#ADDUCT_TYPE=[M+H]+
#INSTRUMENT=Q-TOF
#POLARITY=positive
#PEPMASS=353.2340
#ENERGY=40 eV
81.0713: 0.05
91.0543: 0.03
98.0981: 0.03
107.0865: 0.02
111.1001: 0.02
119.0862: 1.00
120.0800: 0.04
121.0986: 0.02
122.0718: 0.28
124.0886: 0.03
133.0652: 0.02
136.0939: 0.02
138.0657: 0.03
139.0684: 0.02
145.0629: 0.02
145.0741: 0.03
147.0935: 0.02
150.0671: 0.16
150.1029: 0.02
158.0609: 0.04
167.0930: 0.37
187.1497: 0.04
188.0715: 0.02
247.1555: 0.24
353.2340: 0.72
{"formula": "C21H28N4O", "smiles": "CN(C)c1cc(C(=O)N2CCC(N3CCCC3)CC2)nc2ccccc12"}
